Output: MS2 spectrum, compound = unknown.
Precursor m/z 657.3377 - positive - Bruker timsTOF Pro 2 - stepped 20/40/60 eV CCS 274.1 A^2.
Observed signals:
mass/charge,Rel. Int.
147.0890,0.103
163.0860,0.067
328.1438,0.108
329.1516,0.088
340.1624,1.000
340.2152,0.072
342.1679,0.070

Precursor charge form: [2M+Na]+
Which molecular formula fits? C17H23N3O3
Substructures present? urea, benzene ring
Top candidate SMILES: CCOc1ccccc1CNC(=O)NCc1cc(C(C)C)no1
